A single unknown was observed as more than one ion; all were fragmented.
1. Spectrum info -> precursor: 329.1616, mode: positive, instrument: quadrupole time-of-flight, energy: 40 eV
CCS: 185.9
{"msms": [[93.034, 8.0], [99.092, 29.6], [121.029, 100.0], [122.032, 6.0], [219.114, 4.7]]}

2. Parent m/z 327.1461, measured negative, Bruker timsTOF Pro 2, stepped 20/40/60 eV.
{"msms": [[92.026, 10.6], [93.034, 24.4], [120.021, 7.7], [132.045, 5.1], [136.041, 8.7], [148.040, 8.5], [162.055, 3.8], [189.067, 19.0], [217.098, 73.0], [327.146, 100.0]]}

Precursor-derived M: 328.1543 from 329.1616 as [M+H]+, 328.1534 from 327.1461 as [M-H]-.
{"formula": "C17H20N4O3", "fragments": "from the [M+H]+ precursor, 219.114 C12H15N2O2+, 121.029 C7H5O2+, 99.092 C5H11N2+, 93.034 C6H5O+", "name": "4-{4-[(3-cyclopropyl-1,2,4-oxadiazol-5-yl)methyl]piperazine-1-carbonyl}phenol", "smiles": "Oc1ccc(C(=O)N2CCN(Cc3nc(C4CC4)no3)CC2)cc1"}
